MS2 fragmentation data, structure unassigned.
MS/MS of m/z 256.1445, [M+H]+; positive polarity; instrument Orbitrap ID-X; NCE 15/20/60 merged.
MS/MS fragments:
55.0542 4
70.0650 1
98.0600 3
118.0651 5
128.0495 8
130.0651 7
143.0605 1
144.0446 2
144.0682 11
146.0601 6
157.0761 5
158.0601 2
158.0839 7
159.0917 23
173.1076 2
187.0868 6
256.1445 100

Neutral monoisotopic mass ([M+H]+): 256.1445 - 1.0073 = 255.1372 Da
4 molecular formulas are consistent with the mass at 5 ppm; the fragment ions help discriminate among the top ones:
C15H17N3O +0.2 ppm, 100%
C7H19ClFN7 -0.9 ppm, 21%
C7H21N5O3S +2.8 ppm, 5%
C12H18FN3O2 -4.2 ppm, 15%
Annotation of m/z 98.0600 as C5H8NO+ requires C15H17N3O; C7H19ClFN7 cannot supply it.
The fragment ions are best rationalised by C15H17N3O (delta +0.2 ppm, RDBE 9).
Which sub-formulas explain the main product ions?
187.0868 C11H11N2O+, loss of C4H7N
159.0917 C10H11N2+, loss of C5H7NO
158.0839 C10H10N2+, loss of C5H8NO
157.0761 C10H9N2+, loss of C5H9NO
144.0682 C9H8N2+, loss of C6H10NO
130.0651 C9H8N+, loss of C6H10N2O
128.0495 C9H6N+, loss of C6H12N2O
98.0600 C5H8NO+, loss of C10H10N2
55.0542 C4H7+, loss of C11H11N3O
Substructure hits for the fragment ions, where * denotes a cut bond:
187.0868 *C(=O)c1cc(NC)nc2ccccc12
159.0917 *c1cc(NC)nc2ccccc12
158.0839 *c1cc(NC)nc2ccccc12
157.0761 *c1cc(NC)nc2ccccc12
Formula C15H17N3O - structure CNc1cc(C(=O)N2CCCC2)c2ccccc2n1.
